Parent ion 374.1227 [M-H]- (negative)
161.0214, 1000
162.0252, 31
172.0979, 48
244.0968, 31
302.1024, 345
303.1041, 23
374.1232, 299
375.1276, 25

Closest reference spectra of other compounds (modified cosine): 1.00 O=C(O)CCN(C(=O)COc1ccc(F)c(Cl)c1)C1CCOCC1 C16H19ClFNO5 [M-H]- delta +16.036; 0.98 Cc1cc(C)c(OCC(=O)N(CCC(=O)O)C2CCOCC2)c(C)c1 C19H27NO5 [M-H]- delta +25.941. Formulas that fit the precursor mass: C17H20F3NO5 (+1.7 ppm), C18H16F3N5O (-1.9 ppm), C14H27ClFNO5S (+4.6 ppm), C12H18F5N5O3 (-8.0 ppm); 96 CHNOPSFCl formulas within 10 ppm. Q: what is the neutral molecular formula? C17H20F3NO5. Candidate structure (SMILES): C(F)(F)(F)c1cccc(OCC(=O)N(CCC(=O)O)C2CCOCC2)c1. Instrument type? Bruker timsTOF Pro 2. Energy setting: 20 eV. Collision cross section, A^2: 187.1.
